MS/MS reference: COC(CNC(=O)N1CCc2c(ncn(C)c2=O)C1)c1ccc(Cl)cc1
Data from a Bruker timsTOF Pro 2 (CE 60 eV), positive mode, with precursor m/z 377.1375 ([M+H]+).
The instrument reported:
80.0497 46
92.0496 100
93.0444 3 C5H5N2+
94.0653 2
107.0605 5 C6H7N2+
108.0448 39 C6H6NO+
109.0412 4
121.0767 9 C7H9N2+
123.0557 6 C6H7N2O+
137.0720 4
148.0653 5
149.0713 69 C8H9N2O+
151.0497 4
164.0848 3
192.0771 5 C9H10N3O2+
Ion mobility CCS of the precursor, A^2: 190.7
